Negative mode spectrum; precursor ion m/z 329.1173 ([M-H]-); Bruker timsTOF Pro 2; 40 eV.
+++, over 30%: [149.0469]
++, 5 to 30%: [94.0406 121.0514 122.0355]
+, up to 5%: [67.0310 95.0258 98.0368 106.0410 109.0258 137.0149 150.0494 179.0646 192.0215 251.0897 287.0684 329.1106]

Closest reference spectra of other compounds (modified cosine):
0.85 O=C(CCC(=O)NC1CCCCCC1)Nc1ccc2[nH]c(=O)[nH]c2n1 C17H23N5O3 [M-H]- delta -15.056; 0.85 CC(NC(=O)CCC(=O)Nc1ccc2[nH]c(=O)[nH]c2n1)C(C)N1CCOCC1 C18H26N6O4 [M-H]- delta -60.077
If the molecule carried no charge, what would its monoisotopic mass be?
330.1247
Anyone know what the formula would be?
C17H19ClN4O
Key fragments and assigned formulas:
287.0684 C14H12ClN4O-; 179.0646 C11H12Cl-; 149.0469 C6H5N4O-; 121.0514 C5H5N4-; 94.0406 C4H4N3-
Deduced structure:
c1cc(N)nc(CNC(=O)C2(c3cccc(Cl)c3)CC(C)C2)n1
Identify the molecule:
N-[(4-aminopyrimidin-2-yl)methyl]-1-(3-chlorophenyl)-3-methylcyclobutane-1-carboxamide
